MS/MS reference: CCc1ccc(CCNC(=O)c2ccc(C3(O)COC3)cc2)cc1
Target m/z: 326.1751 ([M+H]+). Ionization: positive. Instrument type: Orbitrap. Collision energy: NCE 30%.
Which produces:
large [>30%] | 147.044 [C9H7O2+]; 177.055 [C10H9O3+]; 133.101 [C10H13+]; 91.054 [C7H7+]
medium [5-30%] | 105.070 [C8H9+]
small [<5%] | 296.166
